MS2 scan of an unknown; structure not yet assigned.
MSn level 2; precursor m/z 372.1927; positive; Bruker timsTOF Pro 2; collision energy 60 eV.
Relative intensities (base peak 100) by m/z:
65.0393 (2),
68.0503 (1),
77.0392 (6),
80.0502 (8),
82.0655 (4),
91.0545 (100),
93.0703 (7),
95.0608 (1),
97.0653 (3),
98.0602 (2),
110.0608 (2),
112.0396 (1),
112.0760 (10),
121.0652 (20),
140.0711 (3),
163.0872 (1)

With [M+H]+ as the ion type, we get M = 372.1927 - 1.0073 = 371.1854.
Formula: C20H25N3O4, +2.5 ppm, RDBE 10 (one of 57 candidates at 10 ppm).
Proposed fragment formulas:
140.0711 C7H10NO2+, loss of C13H16N2O2
121.0652 C8H9O+, loss of C12H17N3O3
112.0760 C6H10NO+, loss of C14H16N2O3
97.0653 C6H9O+, loss of C14H17N3O3
93.0703 C7H9+, loss of C13H17N3O4
91.0545 C7H7+, loss of C13H19N3O4
82.0655 C5H8N+, loss of C15H18N2O4
80.0502 C5H6N+, loss of C15H20N2O4
77.0392 C6H5+, loss of C14H21N3O4; phenyl
Substructure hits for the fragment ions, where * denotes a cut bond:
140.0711 *C(=O)N1CCC(*)(OC)CC1
121.0652 *COc1ccccc1C
112.0760 *N1CCC(*)(OC)CC1
93.0703 *c1ccccc1C
Everything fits COC1(c2nc(C3CC3)no2)CCN(C(=O)COc2ccccc2C)CC1, a C20H25N3O4 molecule.
